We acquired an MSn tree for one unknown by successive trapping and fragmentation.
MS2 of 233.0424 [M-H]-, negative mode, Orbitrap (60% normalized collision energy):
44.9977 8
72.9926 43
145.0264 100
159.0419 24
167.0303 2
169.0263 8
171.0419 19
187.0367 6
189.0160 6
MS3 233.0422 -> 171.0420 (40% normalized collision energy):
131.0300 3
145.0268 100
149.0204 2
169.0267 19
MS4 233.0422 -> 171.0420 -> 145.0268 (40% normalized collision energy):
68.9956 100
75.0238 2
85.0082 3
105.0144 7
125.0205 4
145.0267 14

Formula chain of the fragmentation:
C10H8F3O3- -(CH2O3)-> C9H6F3- -(C2H2)-> C7H4F3-
Formula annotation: C10H9F3O3
Translate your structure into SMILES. O=C(O)C(O)Cc1cccc(C(F)(F)F)c1
